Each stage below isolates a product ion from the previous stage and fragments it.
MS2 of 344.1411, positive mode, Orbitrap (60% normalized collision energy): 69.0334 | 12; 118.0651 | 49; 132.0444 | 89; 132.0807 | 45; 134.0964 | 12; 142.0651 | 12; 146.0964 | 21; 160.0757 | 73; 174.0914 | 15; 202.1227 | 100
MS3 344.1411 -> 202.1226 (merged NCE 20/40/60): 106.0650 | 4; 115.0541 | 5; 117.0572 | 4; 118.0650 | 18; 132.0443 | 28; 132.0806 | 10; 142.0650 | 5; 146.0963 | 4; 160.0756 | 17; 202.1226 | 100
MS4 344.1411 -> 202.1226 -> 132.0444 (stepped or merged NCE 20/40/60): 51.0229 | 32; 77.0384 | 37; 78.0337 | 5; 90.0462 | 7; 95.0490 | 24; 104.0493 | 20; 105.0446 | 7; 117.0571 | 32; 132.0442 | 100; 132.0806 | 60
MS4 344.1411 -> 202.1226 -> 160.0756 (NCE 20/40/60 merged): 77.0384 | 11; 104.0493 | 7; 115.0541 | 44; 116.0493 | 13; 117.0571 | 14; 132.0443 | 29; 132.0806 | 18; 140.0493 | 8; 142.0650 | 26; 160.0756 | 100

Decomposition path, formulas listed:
C20H23ClNO2+ -(C7H7ClO)-> C13H16NO+ -(C5H10)-> C8H6NO+
C20H23ClNO2+ -(C7H7ClO)-> C13H16NO+ -(C3H6)-> C10H10NO+
ADDUCT	[M+H]+
FORMULA	C20H22ClNO2
SMILES	O=C(CCCOc1ccc(Cl)cc1C)N1CCCc2ccccc21
